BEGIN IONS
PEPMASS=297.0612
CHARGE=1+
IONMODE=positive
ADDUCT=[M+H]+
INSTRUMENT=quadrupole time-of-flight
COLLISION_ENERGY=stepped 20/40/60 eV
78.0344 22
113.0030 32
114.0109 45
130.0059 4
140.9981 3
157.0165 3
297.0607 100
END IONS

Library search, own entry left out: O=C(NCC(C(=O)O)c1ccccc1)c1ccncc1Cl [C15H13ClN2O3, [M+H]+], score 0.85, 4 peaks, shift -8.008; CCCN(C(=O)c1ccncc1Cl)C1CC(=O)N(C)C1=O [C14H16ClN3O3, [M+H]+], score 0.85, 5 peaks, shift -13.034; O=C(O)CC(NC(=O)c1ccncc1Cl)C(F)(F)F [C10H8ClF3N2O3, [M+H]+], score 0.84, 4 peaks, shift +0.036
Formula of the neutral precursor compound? C14H11ClF2N2O
DBE: 9
Structure, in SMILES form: O=C(NCCc1c(F)cccc1F)c1ccncc1Cl
